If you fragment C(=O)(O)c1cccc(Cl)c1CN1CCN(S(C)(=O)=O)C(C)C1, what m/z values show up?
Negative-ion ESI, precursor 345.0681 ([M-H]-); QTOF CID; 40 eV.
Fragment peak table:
strong (>30%): 78.9868 93.9968
medium (5-30%): 63.9630 76.9702 120.0117 125.0150 134.0289 152.0277 261.0470 301.0801
weak (<5%): 91.9822 111.0001 149.0398
Collision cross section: 174.7
